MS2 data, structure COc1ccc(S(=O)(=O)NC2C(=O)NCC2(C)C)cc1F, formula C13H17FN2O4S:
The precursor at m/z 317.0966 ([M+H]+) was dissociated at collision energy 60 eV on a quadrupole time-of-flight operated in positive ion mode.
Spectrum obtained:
74.0165 10
75.0237 29
77.0394 32
82.0222 10 C5H3F+
95.0299 100 C6H4F+
97.0455 9 C6H6F+
107.0132 8
110.0170 76 C6H3FO+
125.0403 15 C7H6FO+
141.0353 22
145.0131 8 C6H6FOS+
173.0069 20 C7H6FO2S+
Collision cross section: 169.4
